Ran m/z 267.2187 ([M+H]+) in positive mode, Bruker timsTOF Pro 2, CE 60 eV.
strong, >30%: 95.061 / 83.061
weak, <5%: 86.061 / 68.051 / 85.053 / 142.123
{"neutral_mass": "266.2107", "formula": "C14H26N4O", "rdbe": "4", "smiles": "CC(C)CN1CCOC(CNCc2cncn2C)C1"}
